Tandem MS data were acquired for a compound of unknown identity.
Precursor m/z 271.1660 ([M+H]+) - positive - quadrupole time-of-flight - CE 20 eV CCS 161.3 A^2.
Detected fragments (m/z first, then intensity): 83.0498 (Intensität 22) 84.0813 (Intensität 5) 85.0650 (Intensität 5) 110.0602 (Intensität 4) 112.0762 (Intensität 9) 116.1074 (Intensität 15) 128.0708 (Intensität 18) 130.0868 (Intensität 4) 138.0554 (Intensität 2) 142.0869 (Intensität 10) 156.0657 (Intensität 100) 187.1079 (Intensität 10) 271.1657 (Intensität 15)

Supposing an [M+H]+ ion, M works out to 271.1660 - 1.0073 = 270.1587 Da.
A 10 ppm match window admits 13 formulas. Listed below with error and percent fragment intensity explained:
C13H22N2O4 +2.8 ppm, 100%
C11H24F2N2OS +3.6 ppm, 66%
C8H23ClN6O2 +6.0 ppm, 57%
Fragment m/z 128.0708 (C6H10NO2+) is derivable from C13H22N2O4 only; C11H24F2N2OS lacks the atoms for it.
Going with C13H22N2O4 here - most fragments fit it, +2.8 ppm off, RDBE 4.
Fragment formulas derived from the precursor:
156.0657 C7H10NO3+, loss of C6H13NO
142.0869 C7H12NO2+, loss of C6H11NO2
128.0708 C6H10NO2+, loss of C7H13NO2
116.1074 C6H14NO+, loss of C7H9NO3
83.0498 C5H7O+, loss of C8H16N2O3
Product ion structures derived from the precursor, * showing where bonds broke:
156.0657 *C(=O)N1CCC(C(=O)O)CC1
142.0869 *C(=O)N(C)C1CCOCC1
128.0708 *N1CCC(C(=O)O)CC1
116.1074 *N(C)C1CCOCC1
In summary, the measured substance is CN(C(=O)N1CCC(C(=O)O)CC1)C1CCOCC1, of composition C13H22N2O4.
